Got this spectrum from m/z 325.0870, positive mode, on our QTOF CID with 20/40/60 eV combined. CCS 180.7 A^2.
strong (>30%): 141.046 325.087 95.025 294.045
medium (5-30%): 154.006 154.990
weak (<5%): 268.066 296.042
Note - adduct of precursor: [M+H]+. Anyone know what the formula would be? C14H14ClFN4O2. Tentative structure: c1c(C(=O)Nc2ccc(C(=O)NC)c(Cl)c2)cnn1CCF.
